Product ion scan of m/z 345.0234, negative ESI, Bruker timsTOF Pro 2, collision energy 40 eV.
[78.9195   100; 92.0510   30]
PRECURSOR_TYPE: [M-H]-. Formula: C16H15BrN2O2. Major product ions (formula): 92.0510 C6H6N-, 78.9195 Br-. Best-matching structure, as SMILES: O=C(O)c1cccnc1CN1CCc2c(Br)cccc2C1.
